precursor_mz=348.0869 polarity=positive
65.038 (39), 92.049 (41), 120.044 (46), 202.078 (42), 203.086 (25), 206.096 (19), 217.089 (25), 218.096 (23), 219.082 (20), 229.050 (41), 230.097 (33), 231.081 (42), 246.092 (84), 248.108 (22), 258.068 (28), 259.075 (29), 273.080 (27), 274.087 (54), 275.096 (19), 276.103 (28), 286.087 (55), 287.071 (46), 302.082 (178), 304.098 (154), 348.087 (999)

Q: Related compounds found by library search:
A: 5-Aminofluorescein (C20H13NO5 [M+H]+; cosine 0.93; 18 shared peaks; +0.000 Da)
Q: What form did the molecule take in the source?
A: [M+H]+
Q: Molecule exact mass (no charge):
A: 347.0794
Q: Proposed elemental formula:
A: C20H13NO5
Q: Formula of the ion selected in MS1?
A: C20H14NO5+
Q: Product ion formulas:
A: 304.098 C19H14NO3+, 302.082 C19H12NO3+, 286.087 C19H12NO2+
Q: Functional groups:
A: lactone, phenol, aniline nitrogen, benzene ring
Q: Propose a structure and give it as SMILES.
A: c1(O)ccc2c(c1)Oc1cc(O)ccc1C21OC(=O)c2ccc(N)cc21
Q: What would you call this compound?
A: 6-Aminofluorescein
Q: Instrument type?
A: Orbitrap ID-X
Q: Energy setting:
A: NCE 20/60/75 merged
